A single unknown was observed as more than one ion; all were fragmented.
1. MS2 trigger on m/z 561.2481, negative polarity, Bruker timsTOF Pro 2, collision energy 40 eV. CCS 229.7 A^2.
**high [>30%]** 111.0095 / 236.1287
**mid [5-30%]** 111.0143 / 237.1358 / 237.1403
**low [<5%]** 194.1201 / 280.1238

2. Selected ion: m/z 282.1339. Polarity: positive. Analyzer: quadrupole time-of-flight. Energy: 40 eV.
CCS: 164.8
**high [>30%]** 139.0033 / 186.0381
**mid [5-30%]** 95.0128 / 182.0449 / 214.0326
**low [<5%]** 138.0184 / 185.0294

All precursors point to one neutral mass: 281.1277 from 561.2481 as [2M-H]-, 281.1266 from 282.1339 as [M+H]+.
1. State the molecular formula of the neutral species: C14H19NO5
2. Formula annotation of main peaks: from the [M+H]+ precursor, 182.0449 C8H8NO4+, 139.0033 C6H3O4+, 95.0128 C5H3O2+
3. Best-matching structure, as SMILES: CC(C)CC1COCCN1C(=O)c1ccc(C(=O)O)o1
4. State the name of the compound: 5-[3-(2-methylpropyl)morpholine-4-carbonyl]furan-2-carboxylic acid
